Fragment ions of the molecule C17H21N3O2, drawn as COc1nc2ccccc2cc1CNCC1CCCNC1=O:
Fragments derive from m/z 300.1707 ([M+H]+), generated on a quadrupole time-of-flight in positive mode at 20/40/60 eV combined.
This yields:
Abundant, 30-100%: [115.055 142.066 [C10H8N+] 172.076 [C11H10NO+]]
Less abundant, 5-30%: [116.051 [C8H6N+] 140.050 [C10H6N+] 201.103 [C12H13N2O+] 300.171 [C17H22N3O2+]]
Low abundance, 0-5%: [100.076 [C5H10NO+] 144.080 [C10H10N+] 174.088]
Ion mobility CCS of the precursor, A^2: 175.8
